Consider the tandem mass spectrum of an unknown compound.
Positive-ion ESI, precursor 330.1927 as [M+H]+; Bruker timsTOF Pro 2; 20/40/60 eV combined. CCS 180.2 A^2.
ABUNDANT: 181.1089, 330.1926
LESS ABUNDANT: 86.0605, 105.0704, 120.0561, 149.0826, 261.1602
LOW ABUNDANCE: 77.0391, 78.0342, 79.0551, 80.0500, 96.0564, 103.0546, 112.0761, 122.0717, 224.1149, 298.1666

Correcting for [M+H]+, the parent compound comes out at 330.1927 - 1.0073 = 329.1854 Da.
Mass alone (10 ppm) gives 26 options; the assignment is C17H23N5O2, error +0.8 ppm, RDBE 9.
Fragment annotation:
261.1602 C15H21N2O2+, loss of C2H3N3
181.1089 C8H13N4O+, loss of C9H11NO
149.0826 C7H9N4+, loss of C10H15NO2
120.0561 C6H6N3+, loss of C11H18N2O2
105.0704 C8H9+, loss of C9H15N5O2
86.0605 C4H8NO+, loss of C13H16N4O
Substructure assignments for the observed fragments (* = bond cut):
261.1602 *C1CC(OC)CN1CC(=O)NCc1ccccc1C
181.1089 *CN1CC(OC)CC1c1ncn[nH]1
149.0826 *CN1CC(*)CC1c1ncn[nH]1
105.0704 *Cc1ccccc1C
Everything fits COC1CC(c2ncn[nH]2)N(CC(=O)NCc2ccccc2C)C1, a C17H23N5O2 molecule.
